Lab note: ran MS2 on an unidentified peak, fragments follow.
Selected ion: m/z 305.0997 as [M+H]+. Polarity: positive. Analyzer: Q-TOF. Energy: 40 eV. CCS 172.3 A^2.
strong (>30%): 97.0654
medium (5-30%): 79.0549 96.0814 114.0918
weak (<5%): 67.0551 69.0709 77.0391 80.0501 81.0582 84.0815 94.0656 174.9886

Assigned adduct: [M+H]+. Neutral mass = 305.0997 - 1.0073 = 304.0924 Da.
formula_candidates=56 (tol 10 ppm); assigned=C12H20N2O3S2; error=+2.9 ppm; rdbe=4
Assign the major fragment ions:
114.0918 C6H12NO+, loss of C6H9NO2S2
97.0654 C6H9O+, loss of C6H12N2O2S2
96.0814 C6H10N+, loss of C6H11NO3S2
79.0549 C6H7+, loss of C6H14N2O3S2
77.0391 C6H5+, loss of C6H16N2O3S2
Putative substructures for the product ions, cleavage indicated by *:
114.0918 *C1(CN)CCOCC1
97.0654 *CC1(*)CCOCC1
ID: Cc1cc(S(=O)(=O)NC2(CN)CCOCC2)sc1C  FORMULA: C12H20N2O3S2
